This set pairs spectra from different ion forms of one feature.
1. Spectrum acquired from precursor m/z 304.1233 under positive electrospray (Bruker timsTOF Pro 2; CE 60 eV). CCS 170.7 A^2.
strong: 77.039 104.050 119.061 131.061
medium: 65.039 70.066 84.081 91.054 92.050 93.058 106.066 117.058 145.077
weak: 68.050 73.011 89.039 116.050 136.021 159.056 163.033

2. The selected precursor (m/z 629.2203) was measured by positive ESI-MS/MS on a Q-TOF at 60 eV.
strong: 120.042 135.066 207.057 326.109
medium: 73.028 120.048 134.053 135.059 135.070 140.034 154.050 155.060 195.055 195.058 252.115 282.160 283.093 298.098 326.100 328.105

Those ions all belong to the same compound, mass 303.1160 from 304.1233 as [M+H]+; 303.1155 from 629.2203 as [2M+Na]+.
What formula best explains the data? C14H17N5OS
Main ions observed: from the [M+H]+ precursor, 93.058 C6H7N+, 92.050 C6H6N+, 84.081 C5H10N+, 77.039 C6H5+, 70.066 C4H8N+
Deduced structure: C=CCNC(=O)C(C)SCc1nnnn1-c1ccccc1
